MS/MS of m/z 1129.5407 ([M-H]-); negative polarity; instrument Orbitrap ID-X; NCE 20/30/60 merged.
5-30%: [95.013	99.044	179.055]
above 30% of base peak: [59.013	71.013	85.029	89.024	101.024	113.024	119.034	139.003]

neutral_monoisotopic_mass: 1130.5509
Give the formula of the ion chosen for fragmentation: C55H85O24-
Assign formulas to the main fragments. 113.024 C5H5O3-, 101.024 C4H5O3-, 89.024 C3H5O3-, 85.029 C4H5O2-, 71.013 C3H3O2-
Give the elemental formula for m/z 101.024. C4H5O3-
m/z 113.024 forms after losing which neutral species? C50H80O21
Marker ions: 113.024 = hexuronic-acid or hexose ring fragment; 59.013 = acetate or sugar cross-ring ion
Composition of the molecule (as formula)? C55H86O24
What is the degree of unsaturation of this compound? 13
To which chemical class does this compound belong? Prenol lipids / Terpene glycosides
What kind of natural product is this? Terpenoids; Triterpenoids
Functional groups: carboxylic acid, ester, alcohol, glycoside
Suggested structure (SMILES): CC=C(C)C(=O)OC1C(OC(C)=O)C2(CO)C(O)CC3(C)C(=CCC4C5(C)CCC(OC6OC(C(=O)O)C(OC7OC(CO)C(O)C(O)C7O)C(O)C6OC6OC(CO)C(O)C(O)C6O)C(C)(CO)C5CCC43C)C2CC1(C)C
Give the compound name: beta-Escin
Anyone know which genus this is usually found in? Aesculus
